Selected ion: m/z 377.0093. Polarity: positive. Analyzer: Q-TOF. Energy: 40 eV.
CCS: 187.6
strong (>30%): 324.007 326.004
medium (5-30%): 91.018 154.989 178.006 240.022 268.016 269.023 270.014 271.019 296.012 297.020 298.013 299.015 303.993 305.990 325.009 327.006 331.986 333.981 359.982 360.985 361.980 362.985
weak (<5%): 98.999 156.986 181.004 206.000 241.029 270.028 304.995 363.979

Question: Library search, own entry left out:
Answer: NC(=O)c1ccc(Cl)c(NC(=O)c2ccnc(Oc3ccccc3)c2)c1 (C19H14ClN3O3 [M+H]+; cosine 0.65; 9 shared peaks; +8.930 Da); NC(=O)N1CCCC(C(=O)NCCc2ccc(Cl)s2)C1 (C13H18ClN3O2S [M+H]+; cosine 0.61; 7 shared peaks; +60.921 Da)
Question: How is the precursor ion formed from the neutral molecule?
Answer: [M+H]+
Question: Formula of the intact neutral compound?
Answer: C17H10Cl2N2O4
Question: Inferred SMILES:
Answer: NC(=O)c1ccc(Cl)c(NC(=O)c2cc(=O)c3cc(Cl)ccc3o2)c1
